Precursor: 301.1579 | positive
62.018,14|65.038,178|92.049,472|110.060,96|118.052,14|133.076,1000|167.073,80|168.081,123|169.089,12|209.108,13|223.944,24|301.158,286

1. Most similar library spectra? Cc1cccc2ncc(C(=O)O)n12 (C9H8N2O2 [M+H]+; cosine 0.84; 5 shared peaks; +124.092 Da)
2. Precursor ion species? [M]+
3. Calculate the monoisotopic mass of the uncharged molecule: 301.1579
4. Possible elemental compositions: C9H24FN5O3S (+0.2 ppm), C20H19N3 (+1.8 ppm), C12H20F5N3 (+2.4 ppm), C19H24ClN (-4.2 ppm); 9 CHNOPSFCl formulas within 5 ppm
5. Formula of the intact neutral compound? C20H19N3
6. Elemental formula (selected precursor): C20H19N3+
7. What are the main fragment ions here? 168.081 C12H10N+, 167.073 C12H9N+, 133.076 C8H9N2+, 92.049 C6H6N+
8. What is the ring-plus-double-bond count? 13
9. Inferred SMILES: c1ccccc1N(N=C(C)c1ccc(N)cc1)c1ccccc1
10. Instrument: Orbitrap ID-X
11. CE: stepped or merged NCE 20/30/60
